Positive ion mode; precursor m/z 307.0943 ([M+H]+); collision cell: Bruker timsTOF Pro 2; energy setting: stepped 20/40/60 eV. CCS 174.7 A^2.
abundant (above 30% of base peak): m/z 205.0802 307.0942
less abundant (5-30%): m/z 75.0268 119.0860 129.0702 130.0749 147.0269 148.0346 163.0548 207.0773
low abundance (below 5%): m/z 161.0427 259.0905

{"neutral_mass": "306.0861", "precursor_ion": "C15H19N2OS2+", "fragments": "259.0905 C14H15N2OS+, 205.0802 C11H13N2S+, 75.0268 C3H7S+", "neutral_losses": "CH4S (methanethiol) to 259.0905", "formula": "C15H18N2OS2", "rdbe": "8", "groups": "amide; thioether; benzene ring; thiazole", "smiles": "CSCCC(=O)Nc1nc(-c2ccc(C)cc2)c(C)s1", "name": "N-[5-methyl-4-(4-methylphenyl)-1,3-thiazol-2-yl]-3-(methylsulfanyl)propanamide"}
